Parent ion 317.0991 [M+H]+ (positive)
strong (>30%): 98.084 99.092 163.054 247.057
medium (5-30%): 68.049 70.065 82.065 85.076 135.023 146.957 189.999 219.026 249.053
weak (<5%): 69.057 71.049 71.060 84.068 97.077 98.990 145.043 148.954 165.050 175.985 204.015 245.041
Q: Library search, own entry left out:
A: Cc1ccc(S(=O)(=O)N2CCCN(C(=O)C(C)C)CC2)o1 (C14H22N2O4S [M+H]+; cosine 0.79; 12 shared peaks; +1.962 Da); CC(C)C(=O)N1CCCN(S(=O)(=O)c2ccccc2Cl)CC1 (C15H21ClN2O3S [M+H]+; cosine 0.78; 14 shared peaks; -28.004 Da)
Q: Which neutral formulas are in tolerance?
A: C13H20N2O3S2 (+0.9 ppm), C13H18ClFN4S (-2.1 ppm), C11H17N4O5P (-5.8 ppm), C13H14F6O2 (+6.4 ppm), C11H19F3N2OS2 (+8.6 ppm); 65 CHNOPSFCl formulas within 10 ppm
Q: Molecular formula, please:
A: C13H20N2O3S2
Q: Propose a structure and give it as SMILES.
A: CC(C)C(=O)N1CCCN(S(=O)(=O)c2cccs2)CC1
Q: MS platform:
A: Bruker timsTOF Pro 2
Q: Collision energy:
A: 40 eV
Q: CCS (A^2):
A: 164.1
